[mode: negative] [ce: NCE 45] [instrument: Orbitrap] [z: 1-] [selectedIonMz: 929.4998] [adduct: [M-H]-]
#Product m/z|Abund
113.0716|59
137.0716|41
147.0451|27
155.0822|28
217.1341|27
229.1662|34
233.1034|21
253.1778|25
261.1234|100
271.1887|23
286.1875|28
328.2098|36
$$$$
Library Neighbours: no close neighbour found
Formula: C46H66N12O9
Rdbe: 20
Groups: carboxylic acid; amide; phenol; primary amine; guanidine; benzene ring; pyrrolidine
Smiles: CCC(C)C(NC(=O)C(Cc1ccc(O)cc1)NC(=O)C(NC(=O)C(N)CCCN=C(N)N)C(C)C)C(=O)NC(Cc1cnc[nH]1)C(=O)N1CCCC1C(=O)NC(Cc1ccccc1)C(=O)O
Name: Angiotensin iii
